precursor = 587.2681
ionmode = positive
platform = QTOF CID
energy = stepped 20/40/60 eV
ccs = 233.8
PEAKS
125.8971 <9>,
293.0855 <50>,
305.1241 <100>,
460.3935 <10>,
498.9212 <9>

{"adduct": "[2M+Na]+", "neutral_mass": "282.1402", "formula": "C14H22N2O2S"}
